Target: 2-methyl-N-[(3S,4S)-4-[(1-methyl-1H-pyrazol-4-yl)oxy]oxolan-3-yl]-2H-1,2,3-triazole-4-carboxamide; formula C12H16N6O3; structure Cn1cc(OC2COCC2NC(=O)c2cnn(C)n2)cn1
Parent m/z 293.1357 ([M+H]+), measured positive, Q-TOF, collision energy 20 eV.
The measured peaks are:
167.0821 -> 100
293.1367 -> 44
110.0352 -> 32
149.0716 -> 25
275.1263 -> 14
139.0870 -> 9
249.1102 -> 9
111.0555 -> 9
127.0617 -> 8
165.0777 -> 8
112.0762 -> 7
179.0934 -> 5
Collision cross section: 168.4
